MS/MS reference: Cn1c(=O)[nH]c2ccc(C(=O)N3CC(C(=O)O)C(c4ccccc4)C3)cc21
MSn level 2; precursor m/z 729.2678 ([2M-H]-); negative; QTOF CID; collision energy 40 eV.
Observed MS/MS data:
364.131 100
190.064 15
202.061 13
320.141 5
